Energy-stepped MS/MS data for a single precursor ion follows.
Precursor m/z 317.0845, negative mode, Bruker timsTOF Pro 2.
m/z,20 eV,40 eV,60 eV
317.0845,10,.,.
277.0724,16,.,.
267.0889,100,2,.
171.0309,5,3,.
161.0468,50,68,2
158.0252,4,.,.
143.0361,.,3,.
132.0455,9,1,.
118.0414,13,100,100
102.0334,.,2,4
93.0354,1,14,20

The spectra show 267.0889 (C14H11N4O2-) as the strongest signal at low energy, with 118.0414 (C6H4N3-) taking its place at high energy.
- State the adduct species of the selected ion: [M-H]-
- Main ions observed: 277.0724 C15H9N4O2-; 267.0889 C14H11N4O2-; 161.0468 C7H5N4O-; 118.0414 C6H4N3-
- Which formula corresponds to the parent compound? C15H12F2N4O2
- Resolved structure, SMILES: O=C(NCc1ccccc1OC(F)F)c1cnn2ncccc12
- Library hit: N-{[2-(difluoromethoxy)phenyl]methyl}pyrazolo[1,5-b]pyridazine-3-carboxamide
